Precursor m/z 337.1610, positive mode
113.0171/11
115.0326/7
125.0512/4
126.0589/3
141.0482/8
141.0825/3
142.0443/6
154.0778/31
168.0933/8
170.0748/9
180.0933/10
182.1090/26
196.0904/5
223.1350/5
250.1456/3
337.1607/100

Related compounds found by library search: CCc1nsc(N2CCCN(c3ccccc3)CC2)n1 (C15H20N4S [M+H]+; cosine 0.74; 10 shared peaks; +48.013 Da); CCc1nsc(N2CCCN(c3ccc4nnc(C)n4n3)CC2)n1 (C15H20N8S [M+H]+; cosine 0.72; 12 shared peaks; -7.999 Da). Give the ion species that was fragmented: [M+H]+. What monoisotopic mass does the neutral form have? 336.1532. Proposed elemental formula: C15H21FN6S. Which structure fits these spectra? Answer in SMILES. CCc1nsc(N2CCCN(c3ncnc(CC)c3F)CC2)n1. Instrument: Bruker timsTOF Pro 2. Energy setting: 20/40/60 eV combined. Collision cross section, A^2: 169.8.
